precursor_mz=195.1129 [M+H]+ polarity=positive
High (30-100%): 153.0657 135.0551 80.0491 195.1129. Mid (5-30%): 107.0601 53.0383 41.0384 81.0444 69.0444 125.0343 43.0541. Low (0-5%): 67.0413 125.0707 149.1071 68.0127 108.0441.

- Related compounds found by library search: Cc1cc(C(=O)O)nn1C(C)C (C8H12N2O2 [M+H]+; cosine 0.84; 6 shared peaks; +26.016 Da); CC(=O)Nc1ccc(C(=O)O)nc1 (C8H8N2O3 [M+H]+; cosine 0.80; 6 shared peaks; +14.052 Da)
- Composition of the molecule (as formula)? C10H14N2O2
- Formula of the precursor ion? C10H15N2O2+
- Label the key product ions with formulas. 153.0657 C7H9N2O2+; 135.0551 C7H7N2O+; 107.0601 C6H7N2+; 81.0444 C4H5N2+; 41.0384 C3H5+
- Loss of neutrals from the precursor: C3H6 (propene) to 153.0657
- Annotation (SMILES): CC(C)n1ncc(C(=O)O)c1C1CC1
- Substance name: 5-cyclopropyl-1-(propan-2-yl)-1H-pyrazole-4-carboxylic acid
- MS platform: Orbitrap ID-X
- Collision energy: merged NCE 20/30/60
